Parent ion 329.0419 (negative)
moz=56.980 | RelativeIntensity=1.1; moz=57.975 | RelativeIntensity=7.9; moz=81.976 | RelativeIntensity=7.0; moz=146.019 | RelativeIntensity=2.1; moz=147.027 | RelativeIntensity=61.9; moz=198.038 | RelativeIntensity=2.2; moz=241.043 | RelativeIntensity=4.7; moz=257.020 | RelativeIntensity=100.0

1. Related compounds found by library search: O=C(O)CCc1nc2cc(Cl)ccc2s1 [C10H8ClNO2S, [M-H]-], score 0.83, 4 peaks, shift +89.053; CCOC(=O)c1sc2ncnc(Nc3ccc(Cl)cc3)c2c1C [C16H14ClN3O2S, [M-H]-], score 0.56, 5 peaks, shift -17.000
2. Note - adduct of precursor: [M-H]-
3. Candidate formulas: C16H14N2O2S2 (-1.5 ppm), C14H8F2N6S (-2.3 ppm), C8H16ClFN6OS2 (-2.4 ppm), C15H14Cl2F2N2 (-3.1 ppm), C12H17ClF2O4S (-3.8 ppm); 53 CHNOPSFCl formulas within 5 ppm
4. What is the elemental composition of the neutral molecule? C16H14N2O2S2
5. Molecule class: Thienopyrimidines
6. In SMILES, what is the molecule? c12c(-c3ccc(C)cc3)csc1ncnc2SCCC(=O)O
7. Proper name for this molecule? TTP 22
8. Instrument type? Orbitrap ID-X, MSn scans merged into one pseudo-MS2
9. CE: merged NCE 15/20/40/60
